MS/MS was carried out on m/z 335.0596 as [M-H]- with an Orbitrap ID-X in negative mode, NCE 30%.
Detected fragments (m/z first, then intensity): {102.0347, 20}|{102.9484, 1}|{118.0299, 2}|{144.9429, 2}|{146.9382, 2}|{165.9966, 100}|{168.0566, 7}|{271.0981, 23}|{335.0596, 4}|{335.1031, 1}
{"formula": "C17H12N4O2S", "smiles": "Cc1ccc(NS(=O)(=O)c2cccc(C#N)c2)c2[nH]cc(C#N)c12"}
